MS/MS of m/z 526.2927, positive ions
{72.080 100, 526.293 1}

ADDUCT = [M+H]+
FORMULA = C30H35N7O2
PRECURSOR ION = C30H36N7O2+
SMILES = C=CC(=O)Nc1cc(Nc2nccc(-c3cn(C4CC4)c4ccccc34)n2)c(OC)cc1N(C)CCN(C)C
NAME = Almonertinib
INSTRUMENT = Orbitrap ID-X
COLLISION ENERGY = 30% (normalized)
